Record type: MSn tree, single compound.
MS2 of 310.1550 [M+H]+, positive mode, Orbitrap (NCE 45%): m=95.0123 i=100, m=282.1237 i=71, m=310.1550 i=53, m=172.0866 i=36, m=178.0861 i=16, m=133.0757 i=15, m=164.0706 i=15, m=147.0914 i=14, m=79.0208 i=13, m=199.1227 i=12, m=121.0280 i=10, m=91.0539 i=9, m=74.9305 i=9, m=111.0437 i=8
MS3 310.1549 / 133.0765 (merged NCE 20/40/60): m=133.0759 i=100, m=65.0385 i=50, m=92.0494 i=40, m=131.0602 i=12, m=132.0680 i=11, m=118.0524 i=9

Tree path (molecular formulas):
C18H20N3O2+, minus C10H11NO2 gives C8H9N2+
1. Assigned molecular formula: C18H19N3O2
2. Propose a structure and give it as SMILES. CCOc1ccc(C=Nc2nc3ccccc3n2CC)c(O)c1
